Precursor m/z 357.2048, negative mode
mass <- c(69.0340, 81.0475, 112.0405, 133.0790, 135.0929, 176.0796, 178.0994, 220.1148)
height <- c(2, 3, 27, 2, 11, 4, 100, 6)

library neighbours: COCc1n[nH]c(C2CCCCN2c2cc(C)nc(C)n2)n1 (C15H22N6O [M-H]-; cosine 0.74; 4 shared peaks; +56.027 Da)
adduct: [M-H]-
candidate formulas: C18H26N6O2 (+1.0 ppm), C23H31FS (-2.7 ppm), C16H25F3N6 (+7.8 ppm), C15H30N6O2S (-8.4 ppm), C17H33ClF2O3 (+9.6 ppm); 41 CHNOPSFCl formulas within 10 ppm
formula: C18H26N6O2
precursor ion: C18H25N6O2-
rdbe: 9
smiles: CCN1C(=O)CCC(C(=O)NCc2cn(C)nc2C)C1c1ccnn1C
instrument: Bruker timsTOF Pro 2
collision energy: 40 eV
ccs: 188.7
